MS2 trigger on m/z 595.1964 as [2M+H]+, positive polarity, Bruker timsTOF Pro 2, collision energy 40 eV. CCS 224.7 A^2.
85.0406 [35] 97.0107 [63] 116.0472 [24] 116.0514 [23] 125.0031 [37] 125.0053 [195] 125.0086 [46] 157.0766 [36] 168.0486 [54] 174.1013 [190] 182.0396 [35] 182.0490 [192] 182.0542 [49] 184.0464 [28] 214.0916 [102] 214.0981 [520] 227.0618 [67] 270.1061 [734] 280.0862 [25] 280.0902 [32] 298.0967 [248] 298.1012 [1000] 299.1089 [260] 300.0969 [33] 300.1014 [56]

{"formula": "C16H15N3OS", "fragments": "298.1012 C16H16N3OS+; 270.1061 C15H16N3S+; 214.0981 C12H12N3O+; 174.1013 C10H12N3+; 168.0486 C8H10NOS+; 157.0766 C10H9N2+; 125.0053 C6H5OS+; 97.0107 C5H5S+", "rdbe": "11", "smiles": "N#Cc1cccc(CN2CCNC(=O)C2c2cccs2)c1"}
